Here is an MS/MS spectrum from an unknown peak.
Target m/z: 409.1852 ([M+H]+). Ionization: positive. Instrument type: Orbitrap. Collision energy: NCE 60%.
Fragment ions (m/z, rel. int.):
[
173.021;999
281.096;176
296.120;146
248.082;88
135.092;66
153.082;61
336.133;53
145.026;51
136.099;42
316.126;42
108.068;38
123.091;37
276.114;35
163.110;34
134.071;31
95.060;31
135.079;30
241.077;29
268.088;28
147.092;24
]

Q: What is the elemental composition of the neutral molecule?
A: C20H23F3N4O2
Q: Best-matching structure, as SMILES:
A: C(NC(=O)CC)c1nc2c(n1CC)CN(C(=O)c1ccccc1C(F)(F)F)CC2
